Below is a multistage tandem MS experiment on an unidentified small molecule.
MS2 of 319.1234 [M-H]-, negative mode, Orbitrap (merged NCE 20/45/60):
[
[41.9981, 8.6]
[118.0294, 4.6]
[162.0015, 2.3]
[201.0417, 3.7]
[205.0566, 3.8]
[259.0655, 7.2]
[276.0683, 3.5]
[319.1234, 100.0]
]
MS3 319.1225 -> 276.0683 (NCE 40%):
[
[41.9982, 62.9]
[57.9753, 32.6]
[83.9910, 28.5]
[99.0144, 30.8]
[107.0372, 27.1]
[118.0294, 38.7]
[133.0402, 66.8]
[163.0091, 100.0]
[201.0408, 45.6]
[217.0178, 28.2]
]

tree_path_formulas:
C15H19N4O2S- -(C3H7)-> C12H12N4O2S-
From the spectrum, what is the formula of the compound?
C15H20N4O2S
Title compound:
5-(2-isopropoxyanilino)-6-(propylsulfanyl)-1,2,4-triazin-3(2H)-one
SMILES:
CCCSc1n[nH]c(=O)nc1Nc1ccccc1OC(C)C
